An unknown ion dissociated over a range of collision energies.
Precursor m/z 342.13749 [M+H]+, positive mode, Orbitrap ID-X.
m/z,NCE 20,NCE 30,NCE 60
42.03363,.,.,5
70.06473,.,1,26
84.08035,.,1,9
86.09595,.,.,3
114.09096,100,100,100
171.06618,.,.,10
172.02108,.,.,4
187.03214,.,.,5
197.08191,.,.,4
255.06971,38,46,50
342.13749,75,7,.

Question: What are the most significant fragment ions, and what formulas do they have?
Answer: 255.06971 C13H11N4S+, 114.09096 C6H12NO+, 70.06473 C4H8N+
Question: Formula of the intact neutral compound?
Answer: C17H19N5OS
Question: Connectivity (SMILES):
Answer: c1ccc(-c2cc(SCCN3CCOCC3)n3ncnc3n2)cc1
